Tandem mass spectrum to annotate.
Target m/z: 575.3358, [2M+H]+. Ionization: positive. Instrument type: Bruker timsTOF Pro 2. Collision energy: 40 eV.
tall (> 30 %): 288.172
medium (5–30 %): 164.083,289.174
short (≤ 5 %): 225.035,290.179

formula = C16H21N3O2
smiles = Cn1c(=O)[nH]c2ccc(NC(=O)CCC3CCCC3)cc21
